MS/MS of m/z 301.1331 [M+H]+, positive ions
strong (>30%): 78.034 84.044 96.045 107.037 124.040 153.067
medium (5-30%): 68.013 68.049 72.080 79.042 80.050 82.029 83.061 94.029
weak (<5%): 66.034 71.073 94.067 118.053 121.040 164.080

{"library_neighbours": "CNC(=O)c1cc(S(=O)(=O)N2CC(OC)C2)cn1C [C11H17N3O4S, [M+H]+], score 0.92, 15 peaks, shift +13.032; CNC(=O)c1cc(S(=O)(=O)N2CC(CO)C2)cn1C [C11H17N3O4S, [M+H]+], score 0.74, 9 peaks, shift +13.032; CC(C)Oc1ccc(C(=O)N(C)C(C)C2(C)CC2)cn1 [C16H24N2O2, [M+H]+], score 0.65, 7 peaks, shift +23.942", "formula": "C12H20N4O3S", "fragments": "80.050 C5H6N+, 78.034 C5H4N+, 68.049 C4H6N+", "smiles": "CNC(=O)c1cc(S(=O)(=O)N2CC(N(C)C)C2)cn1C", "instrument": "Bruker timsTOF Pro 2", "collision_energy": "60 eV", "ccs": "174.4"}
